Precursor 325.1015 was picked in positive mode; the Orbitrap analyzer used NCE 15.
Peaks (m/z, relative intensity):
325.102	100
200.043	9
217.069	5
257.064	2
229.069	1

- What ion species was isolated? [M+H]+
- Formula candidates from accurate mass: C13H11F3N6O (-1.3 ppm), C9H17ClN6O5 (-2.1 ppm), C16H10F2N6 (+2.2 ppm), C10H17F5N2O2S (+3.5 ppm), C15H20ClF3S (+4.9 ppm); 40 CHNOPSFCl formulas within 5 ppm
- Which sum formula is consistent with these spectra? C13H11F3N6O
- Proposed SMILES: O=C(Cn1ccnc1)NCc1nnc2cc(C(F)(F)F)ccn12
